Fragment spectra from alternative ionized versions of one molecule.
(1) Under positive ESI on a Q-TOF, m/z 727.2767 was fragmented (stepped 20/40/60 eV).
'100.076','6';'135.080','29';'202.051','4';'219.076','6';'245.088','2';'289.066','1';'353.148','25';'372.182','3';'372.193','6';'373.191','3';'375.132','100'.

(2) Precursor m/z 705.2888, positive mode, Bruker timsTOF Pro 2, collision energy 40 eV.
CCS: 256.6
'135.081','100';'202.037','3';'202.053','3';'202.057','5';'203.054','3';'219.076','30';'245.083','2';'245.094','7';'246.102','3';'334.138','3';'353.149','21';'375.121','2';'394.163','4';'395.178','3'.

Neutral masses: 352.1437 from 727.2767 as [2M+Na]+, 352.1408 from 705.2888 as [2M+H]+.
Neutral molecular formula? C20H20N2O4
Annotate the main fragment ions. from the [2M+H]+ precursor, 353.149 C20H21N2O4+; 245.094 C13H13N2O3+; 219.076 C11H11N2O3+; 135.081 C9H11O+
Can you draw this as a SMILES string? COc1ccccc1C(C)NC(=O)c1cccc(N2C(=O)CCC2=O)c1
Known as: 3-(2,5-dioxopyrrolidin-1-yl)-N-[1-(2-methoxyphenyl)ethyl]benzamide
